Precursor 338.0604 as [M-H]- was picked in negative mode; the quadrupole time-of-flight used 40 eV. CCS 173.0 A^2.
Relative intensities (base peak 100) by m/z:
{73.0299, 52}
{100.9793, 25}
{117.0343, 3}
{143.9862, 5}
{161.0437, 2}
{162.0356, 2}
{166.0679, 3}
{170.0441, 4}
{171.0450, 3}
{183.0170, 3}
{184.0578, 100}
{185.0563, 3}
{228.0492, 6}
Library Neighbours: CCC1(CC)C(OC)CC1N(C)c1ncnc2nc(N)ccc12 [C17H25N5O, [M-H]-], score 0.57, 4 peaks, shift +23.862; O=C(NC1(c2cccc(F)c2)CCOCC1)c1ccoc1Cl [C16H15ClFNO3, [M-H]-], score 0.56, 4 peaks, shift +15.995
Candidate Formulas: C16H15ClFNO4 (+0.9 ppm), C10H10FN9O2S (+4.3 ppm), C9H11F6N3O4 (+6.8 ppm), C9H9F4N7O3 (-7.7 ppm); 94 CHNOPSFCl formulas within 10 ppm
Formula: C16H15ClFNO4
Fragments: 184.0578 C12H7FN-; 100.9793 C4H2ClO-; 73.0299 C3H5O2-
Smiles: c1(C(C)(CC(=O)OC)NC(=O)c2ccoc2Cl)ccc(F)cc1
